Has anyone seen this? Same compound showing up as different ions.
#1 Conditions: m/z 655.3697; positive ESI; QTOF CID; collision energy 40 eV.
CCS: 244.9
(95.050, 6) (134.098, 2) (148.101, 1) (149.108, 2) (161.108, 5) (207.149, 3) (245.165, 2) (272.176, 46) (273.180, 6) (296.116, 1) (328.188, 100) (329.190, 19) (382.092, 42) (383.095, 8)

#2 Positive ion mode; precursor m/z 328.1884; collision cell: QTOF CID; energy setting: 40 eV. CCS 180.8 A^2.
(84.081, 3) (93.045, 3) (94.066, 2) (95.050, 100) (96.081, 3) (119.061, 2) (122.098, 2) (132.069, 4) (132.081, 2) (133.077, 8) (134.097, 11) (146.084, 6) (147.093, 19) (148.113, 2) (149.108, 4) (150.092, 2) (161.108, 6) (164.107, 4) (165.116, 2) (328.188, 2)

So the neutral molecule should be 327.1812 from 655.3697 as [2M+H]+, 327.1811 from 328.1884 as [M+H]+.
Which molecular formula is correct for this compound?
C16H21N7O
Which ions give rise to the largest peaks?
from the [2M+H]+ precursor, 328.188 C16H22N7O+, 161.108 C10H13N2+, 95.050 C6H7O+
Proposed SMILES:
CC1(CNC(=O)C2=CCCC2)CCN(c2ccc3nnnn3n2)C1
